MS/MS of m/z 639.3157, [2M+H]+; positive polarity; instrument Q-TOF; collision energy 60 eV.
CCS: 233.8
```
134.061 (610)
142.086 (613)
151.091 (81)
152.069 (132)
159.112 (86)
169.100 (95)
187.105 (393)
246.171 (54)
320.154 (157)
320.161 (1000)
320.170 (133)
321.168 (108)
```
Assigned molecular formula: C16H21N3O4. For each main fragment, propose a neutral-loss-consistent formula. 320.161 C16H22N3O4+; 159.112 C7H15N2O2+; 152.069 C8H10NO2+; 142.086 C7H12NO2+; 134.061 C8H8NO+. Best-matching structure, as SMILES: O=C(Cc1ccc(C)nc1)NC1CCCCN(CC(=O)O)C1=O. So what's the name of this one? 2-{3-[2-(6-methylpyridin-3-yl)acetamido]-2-oxoazepan-1-yl}acetic acid.
